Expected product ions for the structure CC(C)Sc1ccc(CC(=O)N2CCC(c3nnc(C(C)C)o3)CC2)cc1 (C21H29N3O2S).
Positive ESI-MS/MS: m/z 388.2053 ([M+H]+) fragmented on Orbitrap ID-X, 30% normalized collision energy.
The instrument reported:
```
* 388.206 [8] (C21H30N3O2S+)
* 346.158 [12] (C18H24N3O2S+)
* 196.145 [100] (C10H18N3O+)
* 165.073 [18] (C10H13S+)
* 123.026 [4] (C7H7S+)
* 109.076 [4] (C6H9N2+)
```
